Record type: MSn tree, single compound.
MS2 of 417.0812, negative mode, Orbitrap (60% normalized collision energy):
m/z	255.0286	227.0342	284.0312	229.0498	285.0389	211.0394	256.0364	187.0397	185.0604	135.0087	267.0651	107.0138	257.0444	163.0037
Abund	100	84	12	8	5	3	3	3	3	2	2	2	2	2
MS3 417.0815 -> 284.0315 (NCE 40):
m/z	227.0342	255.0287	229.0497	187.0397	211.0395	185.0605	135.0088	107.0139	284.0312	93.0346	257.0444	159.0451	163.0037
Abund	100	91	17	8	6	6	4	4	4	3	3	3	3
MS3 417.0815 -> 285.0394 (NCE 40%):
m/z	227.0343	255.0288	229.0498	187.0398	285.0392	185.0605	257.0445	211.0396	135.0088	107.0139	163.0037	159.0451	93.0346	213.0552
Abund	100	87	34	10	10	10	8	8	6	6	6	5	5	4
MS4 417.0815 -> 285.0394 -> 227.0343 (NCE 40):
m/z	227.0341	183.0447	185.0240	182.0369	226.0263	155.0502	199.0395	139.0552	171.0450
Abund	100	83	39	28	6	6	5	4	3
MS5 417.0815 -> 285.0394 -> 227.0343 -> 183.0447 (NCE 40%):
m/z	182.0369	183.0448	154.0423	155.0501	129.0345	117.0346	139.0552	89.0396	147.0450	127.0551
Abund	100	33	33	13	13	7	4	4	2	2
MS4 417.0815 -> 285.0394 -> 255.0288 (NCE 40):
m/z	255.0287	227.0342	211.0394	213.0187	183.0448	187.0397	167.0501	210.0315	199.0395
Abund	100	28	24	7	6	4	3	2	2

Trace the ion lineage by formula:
C20H17O10- -(C5H9O4)-> C15H8O6-
C20H17O10- -(C5H8O4)-> C15H9O6- -(C2H2O2)-> C13H7O4- -(CO2)-> C12H7O2-
C20H17O10- -(C5H8O4)-> C15H9O6- -(CH2O)-> C14H7O5-
1. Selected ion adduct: [M-H]-
2. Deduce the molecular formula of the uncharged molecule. C20H18O10
3. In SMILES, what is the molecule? O=c1c(OC2OC(CO)C(O)C2O)c(-c2ccc(O)cc2)oc2cc(O)cc(O)c12
4. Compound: Juglanin
5. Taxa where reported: Rosa gallica, Polygonum aviculare, Phlebodium decumanum and others
